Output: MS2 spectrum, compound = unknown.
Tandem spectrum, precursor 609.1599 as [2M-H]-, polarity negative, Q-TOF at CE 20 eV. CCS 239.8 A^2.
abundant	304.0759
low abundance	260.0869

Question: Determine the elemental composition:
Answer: C14H15N3O3S
Question: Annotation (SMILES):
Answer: n1ccsc1CCN(CC)C(=O)c1ccc(C(=O)O)cn1
Question: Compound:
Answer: 6-{ethyl[2-(1,3-thiazol-2-yl)ethyl]carbamoyl}pyridine-3-carboxylic acid
